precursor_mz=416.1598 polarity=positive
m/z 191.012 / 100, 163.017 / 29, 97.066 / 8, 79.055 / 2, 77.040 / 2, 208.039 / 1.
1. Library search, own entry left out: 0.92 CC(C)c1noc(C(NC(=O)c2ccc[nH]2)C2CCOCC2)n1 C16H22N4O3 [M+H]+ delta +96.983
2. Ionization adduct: [M+H]+
3. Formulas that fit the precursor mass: C19H21F4N3O3 (+1.5 ppm), C13H26FN5O7S (-2.8 ppm), C12H25N5O11 (-6.1 ppm), C19H21N5O6 (+8.0 ppm); 146 CHNOPSFCl formulas within 10 ppm
4. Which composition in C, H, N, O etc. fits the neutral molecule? C19H21F4N3O3
5. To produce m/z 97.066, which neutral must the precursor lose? C13H13F4N3O2
6. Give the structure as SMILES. CC(C)c1noc(C(NC(=O)c2cc(C(F)(F)F)ccc2F)C2CCOCC2)n1
7. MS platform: Bruker timsTOF Pro 2
8. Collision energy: 60 eV
9. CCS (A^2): 195.8
